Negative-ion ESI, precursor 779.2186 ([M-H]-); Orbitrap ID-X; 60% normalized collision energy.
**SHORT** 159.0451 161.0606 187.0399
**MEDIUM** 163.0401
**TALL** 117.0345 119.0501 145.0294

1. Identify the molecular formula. C39H40O17
2. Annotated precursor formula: C39H39O17-
3. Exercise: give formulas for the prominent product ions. 145.0294 C9H5O2-, 119.0501 C8H7O-, 117.0345 C8H5O-
4. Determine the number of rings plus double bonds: 20
5. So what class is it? Cinnamic acids and derivatives / Hydroxycinnamic acids and derivatives
6. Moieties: ester; phenol; alcohol; glycoside; benzene ring
7. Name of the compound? Myricadenin A
8. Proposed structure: O=C(C=Cc1ccc(O)cc1)OCC1OC(OC2(CO)OC(CO)C(OC(=O)C=Cc3ccc(O)cc3)C2O)C(OC(=O)C=Cc2ccc(O)cc2)C(O)C1O
